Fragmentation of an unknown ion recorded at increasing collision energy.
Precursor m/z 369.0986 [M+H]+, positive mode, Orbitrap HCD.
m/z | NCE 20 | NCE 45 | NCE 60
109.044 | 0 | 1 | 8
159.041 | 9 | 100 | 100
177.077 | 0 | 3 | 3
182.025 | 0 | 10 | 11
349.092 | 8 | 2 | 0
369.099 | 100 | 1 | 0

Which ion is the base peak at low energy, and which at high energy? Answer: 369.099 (C16H16F3N4OS+) and 159.041 (C8H6F3+), respectively.
Formula	C16H15F3N4OS
Smiles	CCCc1cc(=O)nc2[nH]nc(SCc3cccc(C(F)(F)F)c3)n12
